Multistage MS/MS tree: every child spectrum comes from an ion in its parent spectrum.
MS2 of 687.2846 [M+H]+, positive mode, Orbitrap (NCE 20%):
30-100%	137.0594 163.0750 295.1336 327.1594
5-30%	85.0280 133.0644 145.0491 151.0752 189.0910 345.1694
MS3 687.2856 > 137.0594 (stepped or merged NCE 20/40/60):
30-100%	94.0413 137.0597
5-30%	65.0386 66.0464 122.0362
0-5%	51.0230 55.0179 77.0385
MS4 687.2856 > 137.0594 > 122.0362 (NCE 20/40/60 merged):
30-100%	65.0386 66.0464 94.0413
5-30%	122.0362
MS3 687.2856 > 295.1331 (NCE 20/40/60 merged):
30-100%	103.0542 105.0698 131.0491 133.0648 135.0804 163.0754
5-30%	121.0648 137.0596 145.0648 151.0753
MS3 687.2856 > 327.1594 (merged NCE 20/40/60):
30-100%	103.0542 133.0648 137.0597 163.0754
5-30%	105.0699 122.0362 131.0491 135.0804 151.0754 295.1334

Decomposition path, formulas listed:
C32H47O16+ -(C24H38O14)-> C8H9O2+ -(CH3)-> C7H6O2+
C32H47O16+ -(C13H28O13)-> C19H19O3+
C32H47O16+ -(C12H24O12)-> C20H23O4+
FORMULA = C32H46O16
CLASS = Lignan glycosides
NAME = Secoisolariciresinol diglucoside
SMILES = COc1cc(CC(COC2OC(CO)C(O)C(O)C2O)C(COC2OC(CO)C(O)C(O)C2O)Cc2ccc(O)c(OC)c2)ccc1O
